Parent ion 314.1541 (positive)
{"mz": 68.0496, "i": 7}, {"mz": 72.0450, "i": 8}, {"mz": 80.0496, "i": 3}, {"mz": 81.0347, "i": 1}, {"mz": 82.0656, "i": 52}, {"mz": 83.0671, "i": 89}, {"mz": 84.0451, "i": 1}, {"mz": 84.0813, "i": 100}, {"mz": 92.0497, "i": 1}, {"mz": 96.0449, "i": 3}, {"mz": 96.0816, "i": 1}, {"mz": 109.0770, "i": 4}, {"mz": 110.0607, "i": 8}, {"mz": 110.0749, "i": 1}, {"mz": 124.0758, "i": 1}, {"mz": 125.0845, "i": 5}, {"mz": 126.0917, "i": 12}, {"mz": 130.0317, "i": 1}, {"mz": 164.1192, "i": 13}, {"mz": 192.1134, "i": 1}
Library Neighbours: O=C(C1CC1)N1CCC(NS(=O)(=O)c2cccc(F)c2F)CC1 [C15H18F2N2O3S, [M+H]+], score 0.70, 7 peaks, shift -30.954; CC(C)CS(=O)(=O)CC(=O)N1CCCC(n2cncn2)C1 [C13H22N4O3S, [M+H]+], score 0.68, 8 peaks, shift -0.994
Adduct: [M+H]+
Formula: C14H23N3O3S
Rdbe: 5
Groups: amide; sulfone; piperidine; imidazole
Smiles: c1cn(C2CCCN(C(=O)CS(=O)(=O)C(C)C)C2)c(C)n1
Name: 1-[3-(2-methyl-1H-imidazol-1-yl)piperidin-1-yl]-2-(propane-2-sulfonyl)ethan-1-one
Instrument: Bruker timsTOF Pro 2
Collision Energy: 60 eV
Ccs: 168.0
